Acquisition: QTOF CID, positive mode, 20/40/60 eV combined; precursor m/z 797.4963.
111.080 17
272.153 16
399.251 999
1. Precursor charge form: [2M+H]+
2. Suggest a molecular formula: C21H30N6O2
3. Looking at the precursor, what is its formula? C42H61N12O4+
4. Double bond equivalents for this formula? 10
5. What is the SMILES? CCCC1(C(=O)NC2CN(C(=O)CCc3cn[nH]c3)CC2c2cncn2C)CC1
